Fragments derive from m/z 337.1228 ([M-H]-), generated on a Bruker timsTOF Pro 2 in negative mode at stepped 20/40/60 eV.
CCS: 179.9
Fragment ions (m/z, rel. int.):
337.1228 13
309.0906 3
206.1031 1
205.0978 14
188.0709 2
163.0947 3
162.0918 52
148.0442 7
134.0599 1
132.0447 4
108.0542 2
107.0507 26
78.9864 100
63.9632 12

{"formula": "C16H22N2O4S", "name": "3-methanesulfonyl-N-[(4S)-8-methyl-3,4-dihydro-2H-1-benzopyran-4-yl]pyrrolidine-1-carboxamide", "smiles": "Cc1cccc2c1OCCC2NC(=O)N1CCC(S(C)(=O)=O)C1"}
